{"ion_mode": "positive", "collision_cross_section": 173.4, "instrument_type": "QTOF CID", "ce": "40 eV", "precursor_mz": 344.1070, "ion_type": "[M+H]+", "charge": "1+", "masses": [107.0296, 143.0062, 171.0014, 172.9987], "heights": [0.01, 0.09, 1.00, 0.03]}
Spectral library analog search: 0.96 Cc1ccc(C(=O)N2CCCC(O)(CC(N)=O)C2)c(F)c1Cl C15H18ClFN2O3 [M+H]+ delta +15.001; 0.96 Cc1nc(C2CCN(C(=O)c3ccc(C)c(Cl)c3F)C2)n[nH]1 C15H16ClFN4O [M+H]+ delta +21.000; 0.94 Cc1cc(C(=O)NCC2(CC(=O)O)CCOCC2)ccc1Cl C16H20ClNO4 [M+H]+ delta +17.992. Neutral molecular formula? C16H19ClFNO4. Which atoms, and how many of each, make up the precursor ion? C16H20ClFNO4+. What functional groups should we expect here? carboxylic acid; amide; benzene ring; aryl fluoride; aryl chloride. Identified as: 3-[1-(2-chloro-4-fluoro-5-methylphenyl)-N-(oxan-4-yl)formamido]propanoic acid. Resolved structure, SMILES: Cc1cc(C(=O)N(CCC(=O)O)C2CCOCC2)c(Cl)cc1F.
